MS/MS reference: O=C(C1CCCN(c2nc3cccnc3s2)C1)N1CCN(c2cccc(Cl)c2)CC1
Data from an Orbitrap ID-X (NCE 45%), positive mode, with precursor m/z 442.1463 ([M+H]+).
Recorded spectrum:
{42.0338, 2};{53.0385, 3};{67.0541, 5};{94.0650, 25};{153.0116, 17};{197.0840, 6};{218.0749, 12};{228.0592, 6};{246.0697, 100};{442.1457, 3}
